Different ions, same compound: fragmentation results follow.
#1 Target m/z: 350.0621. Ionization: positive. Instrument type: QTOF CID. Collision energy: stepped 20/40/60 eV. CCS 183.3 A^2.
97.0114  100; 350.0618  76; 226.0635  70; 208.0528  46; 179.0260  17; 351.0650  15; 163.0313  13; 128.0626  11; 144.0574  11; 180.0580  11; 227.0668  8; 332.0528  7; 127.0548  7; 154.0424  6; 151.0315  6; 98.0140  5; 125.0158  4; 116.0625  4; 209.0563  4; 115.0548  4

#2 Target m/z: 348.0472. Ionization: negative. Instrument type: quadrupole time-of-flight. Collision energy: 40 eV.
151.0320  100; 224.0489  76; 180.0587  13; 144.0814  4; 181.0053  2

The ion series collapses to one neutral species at 349.0548 from 350.0621 as [M+H]+, 349.0545 from 348.0472 as [M-H]-.
1. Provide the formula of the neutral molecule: C17H16ClNO3S
2. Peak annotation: from the [M-H]- precursor, 224.0489 C11H11ClNO2-; 180.0587 C10H11ClN-; 151.0320 C9H8Cl-; 144.0814 C10H10N-
3. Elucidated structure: O=C(O)C1CN(C(=O)Cc2ccsc2)CC1c1ccc(Cl)cc1
